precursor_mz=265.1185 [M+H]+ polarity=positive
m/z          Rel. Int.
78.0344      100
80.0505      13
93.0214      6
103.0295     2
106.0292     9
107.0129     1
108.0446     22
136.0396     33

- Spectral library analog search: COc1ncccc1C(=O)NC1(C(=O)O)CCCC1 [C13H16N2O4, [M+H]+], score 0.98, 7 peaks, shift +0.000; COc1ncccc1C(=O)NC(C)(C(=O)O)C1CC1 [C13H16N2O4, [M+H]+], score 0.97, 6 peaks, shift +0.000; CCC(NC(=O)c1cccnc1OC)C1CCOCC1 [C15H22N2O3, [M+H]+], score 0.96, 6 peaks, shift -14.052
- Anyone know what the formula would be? C13H16N2O4
- Fragment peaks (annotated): 136.0396 C7H6NO2+; 108.0446 C6H6NO+; 106.0292 C6H4NO+; 80.0505 C5H6N+; 78.0344 C5H4N+
- The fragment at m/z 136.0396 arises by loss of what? C6H11NO2
- Canonical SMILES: c1(C(=O)NC2CCC(C(=O)O)C2)cccnc1OC
- Instrument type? Bruker timsTOF Pro 2
- Energy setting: 60 eV
- CCS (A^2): 155.9
